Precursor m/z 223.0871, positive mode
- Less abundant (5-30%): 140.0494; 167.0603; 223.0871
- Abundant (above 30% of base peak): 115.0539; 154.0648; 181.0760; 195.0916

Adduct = [M+H-H2O]+
Formula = C14H12N2O2
Neutral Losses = CO (carbon monoxide) to 195.0916
Class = Alkaloids and derivatives > Harmala alkaloids
Np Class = Alkaloids / Tryptophan alkaloids / Carboline alkaloids
Smiles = O=C(O)CCc1nccc2c1[nH]c1ccccc12
Name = 3-(9H-pyrido(3,4-b)indol-1-yl)propanoic acid
Reported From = Picrasma quassioides, Eurycoma longifolia, Aerva lanata, Eurycoma harmandiana, among others
Instrument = Orbitrap ID-X
Collision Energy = NCE 60%
